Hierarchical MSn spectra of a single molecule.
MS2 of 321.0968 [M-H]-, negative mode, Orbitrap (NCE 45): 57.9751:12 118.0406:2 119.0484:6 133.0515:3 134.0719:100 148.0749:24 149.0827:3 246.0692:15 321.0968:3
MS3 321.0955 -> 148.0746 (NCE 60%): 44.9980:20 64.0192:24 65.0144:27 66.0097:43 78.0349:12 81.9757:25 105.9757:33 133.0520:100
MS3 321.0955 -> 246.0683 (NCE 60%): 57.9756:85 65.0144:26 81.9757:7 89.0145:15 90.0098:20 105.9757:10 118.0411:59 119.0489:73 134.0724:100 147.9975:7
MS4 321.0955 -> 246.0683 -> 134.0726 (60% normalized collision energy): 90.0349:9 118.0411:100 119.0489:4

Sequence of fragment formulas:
C13H17N6S2- -(C3H7S)-> C10H10N6S-
Formula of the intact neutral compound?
C13H18N6S2
Structure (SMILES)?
CCCSCc1nnc2sc(-c3cc(C(C)C)[nH]n3)nn12
